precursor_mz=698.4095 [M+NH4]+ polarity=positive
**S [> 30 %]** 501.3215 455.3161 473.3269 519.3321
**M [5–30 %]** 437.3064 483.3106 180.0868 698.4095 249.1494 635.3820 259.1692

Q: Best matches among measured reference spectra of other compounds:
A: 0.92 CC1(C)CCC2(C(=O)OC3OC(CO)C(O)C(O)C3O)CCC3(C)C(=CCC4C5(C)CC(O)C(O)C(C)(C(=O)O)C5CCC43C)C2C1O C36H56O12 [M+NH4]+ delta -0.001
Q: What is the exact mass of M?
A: 680.3772
Q: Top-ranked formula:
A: C36H56O12
Q: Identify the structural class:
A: Terpene glycosides
Q: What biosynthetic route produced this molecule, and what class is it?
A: Terpenoids / Triterpenoids
Q: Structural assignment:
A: CC1CCC2(C(=O)OC3OC(CO)C(O)C(O)C3O)CCC3(C)C(=CCC4C5(C)CC(O)C(O)C(C)(C(=O)O)C5CCC43C)C2C1(C)O
Q: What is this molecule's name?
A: Suavissimoside R1
Q: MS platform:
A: Orbitrap ID-X
Q: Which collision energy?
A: NCE 15%
